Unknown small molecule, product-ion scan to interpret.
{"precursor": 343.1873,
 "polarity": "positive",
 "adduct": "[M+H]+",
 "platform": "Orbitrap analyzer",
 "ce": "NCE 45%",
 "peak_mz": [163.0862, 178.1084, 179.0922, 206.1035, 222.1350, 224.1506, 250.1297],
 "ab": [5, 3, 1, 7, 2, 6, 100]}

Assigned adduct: [M+H]+. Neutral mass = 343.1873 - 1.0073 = 342.1800 Da.
Filtering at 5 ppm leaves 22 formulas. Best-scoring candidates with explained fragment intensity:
C17H30N2OS2 +0.2 ppm, 98%
C17H22N6O2 -1.2 ppm, 100%
C14H23FN6O3 -4.5 ppm, 100%
Equal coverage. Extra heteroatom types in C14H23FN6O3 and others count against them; C17H22N6O2 stands (-1.2 ppm, RDBE 10).
Assign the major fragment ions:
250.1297 C11H16N5O2+, loss of C6H7N
224.1506 C10H18N5O+, loss of C7H5NO
206.1035 C9H12N5O+, loss of C8H11NO
Parts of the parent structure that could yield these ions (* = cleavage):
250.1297 *C(=O)Nc1cnc(N2CCOCC2)nc1N(C)C
224.1506 *Nc1cnc(N2CCOCC2)nc1N(C)C
Output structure CN(C)c1nc(N2CCOCC2)ncc1NC(=O)Nc1ccccc1, formula C17H22N6O2.
